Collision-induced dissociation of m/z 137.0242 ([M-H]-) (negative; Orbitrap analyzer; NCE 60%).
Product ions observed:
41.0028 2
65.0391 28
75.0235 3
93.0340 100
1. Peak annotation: 93.0340 C6H5O-, 65.0391 C5H5-
2. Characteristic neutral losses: CO2 (carbon dioxide) to 93.0340
3. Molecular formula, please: C7H6O3
4. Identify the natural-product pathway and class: Shikimates and Phenylpropanoids; Phenolic acids (C6-C1); Simple phenolic acids
5. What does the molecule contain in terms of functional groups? carboxylic acid, phenol, benzene ring
6. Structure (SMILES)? O=C(O)c1ccccc1O
7. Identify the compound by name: salicylic acid
